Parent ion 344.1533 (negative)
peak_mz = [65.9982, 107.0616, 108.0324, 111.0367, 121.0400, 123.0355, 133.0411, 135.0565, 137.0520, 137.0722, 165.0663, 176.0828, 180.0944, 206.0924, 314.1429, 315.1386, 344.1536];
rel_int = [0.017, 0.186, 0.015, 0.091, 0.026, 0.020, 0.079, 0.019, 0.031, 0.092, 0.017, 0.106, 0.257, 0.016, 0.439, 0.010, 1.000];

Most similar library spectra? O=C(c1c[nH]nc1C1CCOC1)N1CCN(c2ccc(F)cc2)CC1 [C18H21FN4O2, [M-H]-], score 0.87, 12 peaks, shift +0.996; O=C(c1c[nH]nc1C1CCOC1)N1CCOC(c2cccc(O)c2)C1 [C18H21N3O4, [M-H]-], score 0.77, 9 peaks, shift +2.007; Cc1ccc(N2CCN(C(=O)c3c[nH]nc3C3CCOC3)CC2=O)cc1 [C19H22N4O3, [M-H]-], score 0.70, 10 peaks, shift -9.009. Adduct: [M-H]-. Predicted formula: C17H20FN5O2. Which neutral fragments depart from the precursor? CH2O (formaldehyde) to 314.1429. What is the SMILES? O=C(c1c[nH]nc1C1CCOC1)N1CCN(c2ccc(F)cn2)CC1. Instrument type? Bruker timsTOF Pro 2. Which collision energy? 40 eV. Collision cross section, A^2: 187.9.
